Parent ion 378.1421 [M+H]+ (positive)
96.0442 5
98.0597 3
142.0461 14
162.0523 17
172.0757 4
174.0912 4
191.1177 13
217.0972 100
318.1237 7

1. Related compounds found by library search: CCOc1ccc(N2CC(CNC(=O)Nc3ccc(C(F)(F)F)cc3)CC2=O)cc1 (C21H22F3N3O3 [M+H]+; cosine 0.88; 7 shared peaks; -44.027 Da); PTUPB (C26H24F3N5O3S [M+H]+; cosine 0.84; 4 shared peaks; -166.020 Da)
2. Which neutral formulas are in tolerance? C19H18F3N3O2 (-0.8 ppm), C10H20F4N7O2P (-1.1 ppm), C14H27ClF2NO4P (+3.7 ppm), C15H20N7O3P (-4.5 ppm); 52 CHNOPSFCl formulas within 5 ppm
3. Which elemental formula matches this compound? C19H18F3N3O2
4. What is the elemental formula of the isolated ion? C19H19F3N3O2+
5. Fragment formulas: 318.1237 C19H16N3O2+; 217.0972 C12H13N2O2+; 191.1177 C11H15N2O+; 174.0912 C11H12NO+; 172.0757 C11H10NO+; 162.0523 C7H7F3N+; 142.0461 C7H6F2N+; 96.0442 C5H6NO+
6. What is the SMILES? O=C(NCC1CC(=O)N(c2ccccc2)C1)Nc1ccccc1C(F)(F)F
7. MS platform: Orbitrap ID-X
8. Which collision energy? NCE 30
